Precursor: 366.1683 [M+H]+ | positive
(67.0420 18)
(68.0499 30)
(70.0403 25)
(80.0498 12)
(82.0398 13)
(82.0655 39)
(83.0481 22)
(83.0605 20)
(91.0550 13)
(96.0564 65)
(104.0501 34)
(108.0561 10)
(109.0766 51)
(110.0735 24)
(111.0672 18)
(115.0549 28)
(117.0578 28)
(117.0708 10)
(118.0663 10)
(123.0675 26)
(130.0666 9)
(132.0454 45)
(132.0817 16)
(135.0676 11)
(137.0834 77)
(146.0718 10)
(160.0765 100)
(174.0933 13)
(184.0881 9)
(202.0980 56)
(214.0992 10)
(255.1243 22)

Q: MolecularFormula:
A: C18H19N7O2
Q: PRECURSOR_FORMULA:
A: C18H20N7O2+
Q: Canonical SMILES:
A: C1c2nncn2CC(c2nc(-c3cccc(N4CCCC4=O)c3)no2)N1C
Q: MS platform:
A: Bruker timsTOF Pro 2
Q: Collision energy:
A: 60 eV
Q: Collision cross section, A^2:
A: 180.5
